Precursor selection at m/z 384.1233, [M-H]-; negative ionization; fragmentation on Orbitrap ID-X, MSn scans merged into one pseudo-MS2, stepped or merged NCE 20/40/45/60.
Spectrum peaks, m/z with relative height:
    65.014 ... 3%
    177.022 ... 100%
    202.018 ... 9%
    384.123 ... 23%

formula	C19H20ClN5O2
fragments	202.018 C10H5ClN3-, 177.022 C9H6ClN2-
groups	amide; alcohol; benzene ring; imidazole; pyrazole; aryl chloride
smiles	c1cc(-c2[nH]ncc2C(=O)NC2CC(Cn3ccnc3)CC2O)ccc1Cl
